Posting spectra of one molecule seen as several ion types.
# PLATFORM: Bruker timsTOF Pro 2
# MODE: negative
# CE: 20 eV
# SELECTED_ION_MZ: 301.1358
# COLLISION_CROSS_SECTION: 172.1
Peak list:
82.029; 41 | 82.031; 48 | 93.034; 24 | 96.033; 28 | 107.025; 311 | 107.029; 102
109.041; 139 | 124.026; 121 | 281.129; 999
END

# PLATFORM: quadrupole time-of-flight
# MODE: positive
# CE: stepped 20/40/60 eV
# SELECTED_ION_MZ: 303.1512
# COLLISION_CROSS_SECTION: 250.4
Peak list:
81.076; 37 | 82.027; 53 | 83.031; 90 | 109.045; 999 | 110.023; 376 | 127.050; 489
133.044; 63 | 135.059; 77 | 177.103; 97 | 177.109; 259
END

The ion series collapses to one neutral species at 302.1431 from 301.1358 as [M-H]-, 302.1439 from 303.1512 as [M+H]+.
Top-ranked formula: C17H19FN2O2. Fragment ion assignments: from the [M+H]+ precursor, 177.109 C12H14F+, 177.103 C10H13N2O+, 127.050 C5H7N2O2+, 110.023 C5H4NO2+, 109.045 C7H6F+. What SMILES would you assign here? O=C(Cc1ccon1)NC(c1ccccc1F)C1CCCC1. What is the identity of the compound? N-[cyclopentyl(2-fluorophenyl)methyl]-2-(1,2-oxazol-3-yl)acetamide.
